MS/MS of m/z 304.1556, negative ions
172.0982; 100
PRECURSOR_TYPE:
[M-H]-
Possible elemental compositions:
C17H23NO4 (+0.6 ppm), C10H20F5N5 (-3.3 ppm), C17H24ClN3 (-9.8 ppm); 18 CHNOPSFCl formulas within 10 ppm
Elemental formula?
C17H23NO4
Annotated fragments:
172.0982 C8H14NO3-
Which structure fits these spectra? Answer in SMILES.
Cc1ccccc1CC(=O)N(CCC(=O)O)C1CCOCC1
Instrument:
Bruker timsTOF Pro 2
Collision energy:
20 eV
Collision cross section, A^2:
178.9
